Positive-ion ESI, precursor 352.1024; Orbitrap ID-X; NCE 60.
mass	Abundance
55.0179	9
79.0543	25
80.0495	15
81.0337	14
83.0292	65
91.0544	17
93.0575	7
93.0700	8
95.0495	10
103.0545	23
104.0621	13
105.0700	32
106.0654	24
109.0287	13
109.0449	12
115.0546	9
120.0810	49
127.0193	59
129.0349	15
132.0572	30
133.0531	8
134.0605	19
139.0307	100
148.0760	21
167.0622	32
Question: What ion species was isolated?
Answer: [M+H-H2O]+
Question: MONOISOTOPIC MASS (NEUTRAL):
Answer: 369.1046
Question: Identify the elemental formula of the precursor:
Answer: C17H19FNO4S+
Question: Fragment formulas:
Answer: 120.0810 C8H10N+, 105.0700 C8H9+, 83.0292 C5H4F+
Question: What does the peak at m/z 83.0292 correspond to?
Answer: C5H4F+
Question: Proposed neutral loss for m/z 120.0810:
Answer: C9H9FO4S
Question: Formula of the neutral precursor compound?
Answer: C17H20FNO5S
Question: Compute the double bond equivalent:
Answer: 8
Question: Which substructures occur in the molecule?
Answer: alcohol, sulfonamide, benzene ring, furan, aryl fluoride
Question: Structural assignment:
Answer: c1ccc(C(O)(CNS(=O)(=O)c2ccc(OCC)c(F)c2)C2CC2)o1
